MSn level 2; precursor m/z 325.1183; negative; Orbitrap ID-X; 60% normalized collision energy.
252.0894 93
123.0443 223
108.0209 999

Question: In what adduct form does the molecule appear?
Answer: [M-H]-
Question: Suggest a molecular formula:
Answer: C18H18N2O4
Question: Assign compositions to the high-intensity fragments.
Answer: 252.0894 C15H12N2O2-, 123.0443 C7H7O2-, 108.0209 C6H4O2-
Question: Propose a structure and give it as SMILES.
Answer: COc1ccccc1OCC(=O)Nc1ccc2c(c1)CC(=O)N2C
